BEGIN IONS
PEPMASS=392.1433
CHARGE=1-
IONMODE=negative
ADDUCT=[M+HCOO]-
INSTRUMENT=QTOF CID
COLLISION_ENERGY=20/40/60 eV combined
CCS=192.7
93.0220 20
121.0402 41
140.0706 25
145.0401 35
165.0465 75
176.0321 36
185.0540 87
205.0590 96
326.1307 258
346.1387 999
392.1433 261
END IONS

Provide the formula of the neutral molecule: C15H20F3N3O3. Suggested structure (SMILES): O=C(NCc1ccnc(OCC(F)(F)F)c1)NCC1CCC(O)C1.
